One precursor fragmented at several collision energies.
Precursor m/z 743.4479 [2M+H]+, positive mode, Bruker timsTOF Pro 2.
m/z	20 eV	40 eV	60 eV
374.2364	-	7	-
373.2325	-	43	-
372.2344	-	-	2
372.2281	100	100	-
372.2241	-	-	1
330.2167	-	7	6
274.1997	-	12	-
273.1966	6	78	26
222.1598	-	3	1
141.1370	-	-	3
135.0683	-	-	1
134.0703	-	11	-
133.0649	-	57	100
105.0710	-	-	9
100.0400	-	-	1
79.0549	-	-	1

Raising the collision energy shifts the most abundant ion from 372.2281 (C21H30N3O3+) to 133.0649 (C9H9O+).
FRAGMENTS	372.2281 C21H30N3O3+, 273.1966 C17H25N2O+, 133.0649 C9H9O+
FORMULA	C21H29N3O3
SMILES	C1CCN(C(=O)CNC(C)=O)C2CCN(C(=O)c3cccc(C)c3C)CC12
